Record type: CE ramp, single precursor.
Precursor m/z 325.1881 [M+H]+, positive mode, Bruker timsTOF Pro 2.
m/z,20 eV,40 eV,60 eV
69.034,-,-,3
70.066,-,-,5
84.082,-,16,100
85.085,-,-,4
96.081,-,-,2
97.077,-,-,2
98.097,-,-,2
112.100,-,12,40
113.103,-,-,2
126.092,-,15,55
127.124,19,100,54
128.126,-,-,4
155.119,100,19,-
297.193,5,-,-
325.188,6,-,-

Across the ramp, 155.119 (C8H15N2O+) is the base peak at the low end and 84.082 (C5H10N+) at the high end.
1. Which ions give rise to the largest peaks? 155.119 C8H15N2O+, 127.124 C7H15N2+, 126.092 C7H12NO+, 112.100 C6H12N2+, 84.082 C5H10N+
2. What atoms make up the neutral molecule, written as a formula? C15H24N4O4
3. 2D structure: COC1(c2nnc(CN3CCN(C)C(=O)C3(C)C)o2)CCOC1
